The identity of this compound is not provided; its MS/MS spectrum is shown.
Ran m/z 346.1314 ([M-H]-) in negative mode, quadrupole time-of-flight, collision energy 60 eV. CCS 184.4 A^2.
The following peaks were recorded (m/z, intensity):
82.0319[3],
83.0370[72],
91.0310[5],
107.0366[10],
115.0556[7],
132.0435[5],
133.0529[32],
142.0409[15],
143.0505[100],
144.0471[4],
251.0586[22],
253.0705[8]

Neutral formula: C19H17N5O2
Structure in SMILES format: CC1=C(C(=O)Nc2ccccc2)C(c2cccc(O)c2)n2ncnc2N1
